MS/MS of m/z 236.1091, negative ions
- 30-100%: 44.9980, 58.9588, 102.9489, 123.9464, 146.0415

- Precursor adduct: [M-H]-
- Which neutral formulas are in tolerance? C13H16FNO2 (-0.6 ppm), C8H17ClFN5 (+3.1 ppm), C6H16FN7S (-3.4 ppm), C16H15NO (+4.3 ppm)
- Elemental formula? C13H16FNO2
- Contained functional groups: carboxylic acid; tertiary amine; benzene ring; piperidine; aryl fluoride
- Structure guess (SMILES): O=C(O)C1CCCCN1Cc1ccc(F)cc1
- Which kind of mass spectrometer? Orbitrap ID-X
- CE: 60% (normalized)
